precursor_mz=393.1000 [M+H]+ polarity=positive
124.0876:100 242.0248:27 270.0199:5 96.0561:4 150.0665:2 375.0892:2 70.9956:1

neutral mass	392.0919
formula	C18H15F3N4OS
smiles	O=C(Cc1csc(-c2ccc(C(F)(F)F)cc2)n1)Nc1cc2n(n1)CCC2
instrument	Bruker timsTOF Pro 2
collision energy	40 eV
ccs	194.1
